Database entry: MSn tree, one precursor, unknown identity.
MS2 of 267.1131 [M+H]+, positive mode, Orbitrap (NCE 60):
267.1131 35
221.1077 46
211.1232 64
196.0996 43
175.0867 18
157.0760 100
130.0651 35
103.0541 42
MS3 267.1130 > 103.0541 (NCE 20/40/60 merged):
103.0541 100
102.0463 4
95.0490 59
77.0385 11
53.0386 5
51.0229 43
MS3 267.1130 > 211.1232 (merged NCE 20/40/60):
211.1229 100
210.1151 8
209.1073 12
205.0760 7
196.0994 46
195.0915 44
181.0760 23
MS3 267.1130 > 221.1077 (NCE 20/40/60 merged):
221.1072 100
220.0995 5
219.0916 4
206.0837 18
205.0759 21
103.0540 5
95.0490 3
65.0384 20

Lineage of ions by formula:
C16H15N2O2+ -(C2O2)-> C14H15N2+
C16H15N2O2+ -(CH2O2)-> C15H13N2+
1. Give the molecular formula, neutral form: C16H14N2O2
2. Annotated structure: c1(-c2cnc3cc(C)c(C)cc3n2)ccc(O)c(O)c1
3. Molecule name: Tyrphostin AG1433
